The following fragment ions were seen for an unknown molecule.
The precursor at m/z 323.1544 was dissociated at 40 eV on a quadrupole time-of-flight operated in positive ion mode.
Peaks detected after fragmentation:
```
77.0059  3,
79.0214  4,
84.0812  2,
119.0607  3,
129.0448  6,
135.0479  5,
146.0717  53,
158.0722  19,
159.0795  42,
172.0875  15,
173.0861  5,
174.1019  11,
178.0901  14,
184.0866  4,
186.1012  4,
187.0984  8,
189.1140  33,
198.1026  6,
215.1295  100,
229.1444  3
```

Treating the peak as [M+H]+ leaves a neutral of 323.1544 - 1.0073 = 322.1471 Da.
Taking C15H22N4O2S from the 39 candidates at 10 ppm (+2.4 ppm error, RDBE 7).
Annotated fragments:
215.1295 C12H15N4+, loss of C3H8O2S
198.1026 C12H12N3+, loss of C3H11NO2S
189.1140 C10H13N4+, loss of C5H10O2S
187.0984 C10H11N4+, loss of C5H12O2S
178.0901 C7H16NO2S+, loss of C8H7N3
174.1019 C10H12N3+, loss of C5H11NO2S
172.0875 C10H10N3+, loss of C5H13NO2S
158.0722 C9H8N3+, loss of C6H15NO2S
146.0717 C8H8N3+, loss of C7H15NO2S
Pieces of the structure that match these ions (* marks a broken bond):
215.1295 *C(C)N(C)Cc1nc(N)c2ccccc2n1
198.1026 *c1nc(CN(C)C(*)C)nc2ccccc12
189.1140 *N(C)Cc1nc(N)c2ccccc2n1
187.0984 *N(C)Cc1nc(N)c2ccccc2n1
So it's CCS(=O)(=O)CC(C)N(C)Cc1nc(N)c2ccccc2n1, which fits C15H22N4O2S.
